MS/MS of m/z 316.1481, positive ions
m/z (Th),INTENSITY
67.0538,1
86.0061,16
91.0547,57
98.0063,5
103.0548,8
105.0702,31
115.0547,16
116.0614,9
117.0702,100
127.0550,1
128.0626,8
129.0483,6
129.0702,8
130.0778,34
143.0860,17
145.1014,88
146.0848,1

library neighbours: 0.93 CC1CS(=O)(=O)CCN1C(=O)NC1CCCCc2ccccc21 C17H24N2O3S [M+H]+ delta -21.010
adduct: [M+H]+
formula: C17H21N3OS
fragments: 145.1014 C11H13+, 143.0860 C11H11+, 130.0778 C10H10+, 117.0702 C9H9+, 115.0547 C9H7+, 105.0702 C8H9+, 91.0547 C7H7+, 86.0061 C3H4NS+
smiles: CC1CC1C(NC(=O)N(C)Cc1nccs1)c1ccccc1
name: 3-methyl-1-[(2-methylcyclopropyl)(phenyl)methyl]-3-[(1,3-thiazol-2-yl)methyl]urea
instrument: Bruker timsTOF Pro 2
collision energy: 40 eV
ccs: 171.8
